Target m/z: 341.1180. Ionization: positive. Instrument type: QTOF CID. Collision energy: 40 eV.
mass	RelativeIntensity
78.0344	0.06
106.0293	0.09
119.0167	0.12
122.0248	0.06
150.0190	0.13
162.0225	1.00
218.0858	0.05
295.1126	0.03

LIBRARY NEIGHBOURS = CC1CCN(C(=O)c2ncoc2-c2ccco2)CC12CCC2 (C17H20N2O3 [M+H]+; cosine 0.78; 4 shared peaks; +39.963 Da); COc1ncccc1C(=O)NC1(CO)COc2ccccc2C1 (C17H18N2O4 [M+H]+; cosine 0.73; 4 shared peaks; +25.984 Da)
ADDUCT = [M+H]+
CANDIDATE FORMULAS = C11H19F2N4O4P (-1.4 ppm), C15H20N2O5S (+4.2 ppm), C9H21N6O4PS (+7.2 ppm), C14H19F3O6 (-7.8 ppm), C18H14F2N4O (-8.4 ppm); 82 CHNOPSFCl formulas within 10 ppm
FORMULA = C15H20N2O5S
PRECURSOR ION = C15H21N2O5S+
FRAGMENTS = 162.0225 C5H8NO3S+; 150.0190 C7H4NO3+; 119.0167 C4H7O2S+; 106.0293 C6H4NO+; 78.0344 C5H4N+
GROUPS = carboxylic acid; amide; sulfone; pyridine
SMILES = CCCCN(C(=O)c1ccc(C(=O)O)nc1)C1CCS(=O)(=O)C1
NAME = 5-[butyl(1,1-dioxo-1lambda6-thiolan-3-yl)carbamoyl]pyridine-2-carboxylic acid
